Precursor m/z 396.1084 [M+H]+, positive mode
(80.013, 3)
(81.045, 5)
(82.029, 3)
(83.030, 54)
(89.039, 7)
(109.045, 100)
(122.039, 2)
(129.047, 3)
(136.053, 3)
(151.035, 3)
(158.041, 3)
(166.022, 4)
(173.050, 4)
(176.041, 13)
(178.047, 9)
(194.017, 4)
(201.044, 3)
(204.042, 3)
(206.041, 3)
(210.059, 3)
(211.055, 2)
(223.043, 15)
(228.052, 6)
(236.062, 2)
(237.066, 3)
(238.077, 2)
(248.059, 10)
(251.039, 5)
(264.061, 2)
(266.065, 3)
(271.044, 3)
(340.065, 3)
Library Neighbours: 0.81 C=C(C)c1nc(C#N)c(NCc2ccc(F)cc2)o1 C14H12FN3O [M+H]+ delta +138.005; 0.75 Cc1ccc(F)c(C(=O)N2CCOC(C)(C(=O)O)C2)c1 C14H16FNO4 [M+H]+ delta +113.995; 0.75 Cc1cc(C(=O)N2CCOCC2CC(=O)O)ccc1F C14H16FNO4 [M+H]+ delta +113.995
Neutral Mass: 395.1005
Formula: C17H13F4N5O2
Smiles: COc1ccc(-n2ncc(C(=O)Nc3cc(C)cc(F)c3)c2C(F)(F)F)nn1
Name: N-(3-fluoro-5-methylphenyl)-1-(6-methoxypyridazin-3-yl)-5-(trifluoromethyl)-1H-pyrazole-4-carboxamide
Instrument: Bruker timsTOF Pro 2
Collision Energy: 60 eV
Ccs: 189.6
